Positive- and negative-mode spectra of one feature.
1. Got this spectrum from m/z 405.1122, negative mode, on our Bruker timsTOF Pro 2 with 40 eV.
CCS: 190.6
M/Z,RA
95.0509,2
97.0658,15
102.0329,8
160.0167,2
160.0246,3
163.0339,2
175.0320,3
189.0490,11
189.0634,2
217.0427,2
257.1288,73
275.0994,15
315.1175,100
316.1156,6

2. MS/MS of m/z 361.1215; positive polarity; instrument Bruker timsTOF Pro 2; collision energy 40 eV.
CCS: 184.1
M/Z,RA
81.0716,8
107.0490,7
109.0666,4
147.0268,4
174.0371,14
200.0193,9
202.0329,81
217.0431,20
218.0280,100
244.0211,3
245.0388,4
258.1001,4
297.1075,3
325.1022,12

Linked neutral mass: 360.1140 from 405.1122 as [M+HCOO]-, 360.1142 from 361.1215 as [M+H]+
Formula: C18H20N2O4S
Fragments: from the [M+HCOO]- precursor, 315.1175 C17H19N2O2S-; 189.0490 C10H9N2S-; 102.0329 C7H4N-; 97.0658 C6H9O-
Smiles: N(Cc1cccc(-c2nc(C(=O)O)cs2)c1)C(=O)C1(O)CCCCC1
